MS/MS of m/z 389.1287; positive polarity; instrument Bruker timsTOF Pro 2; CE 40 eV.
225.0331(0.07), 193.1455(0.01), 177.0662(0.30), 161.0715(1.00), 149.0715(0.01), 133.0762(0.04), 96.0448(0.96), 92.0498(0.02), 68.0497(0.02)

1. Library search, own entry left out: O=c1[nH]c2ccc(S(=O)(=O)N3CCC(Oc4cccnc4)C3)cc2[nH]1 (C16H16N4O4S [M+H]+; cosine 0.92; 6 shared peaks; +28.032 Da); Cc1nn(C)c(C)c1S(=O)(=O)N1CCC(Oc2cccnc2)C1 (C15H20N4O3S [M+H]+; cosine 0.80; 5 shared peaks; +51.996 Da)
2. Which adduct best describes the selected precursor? [M+H]+
3. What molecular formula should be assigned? C18H20N4O4S
4. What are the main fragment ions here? 225.0331 C9H9N2O3S+; 161.0715 C9H9N2O+; 133.0762 C8H9N2+; 96.0448 C5H6NO+
5. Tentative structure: Cn1c(=O)n(C)c2cc(S(=O)(=O)N3CCC(Oc4cccnc4)C3)ccc21
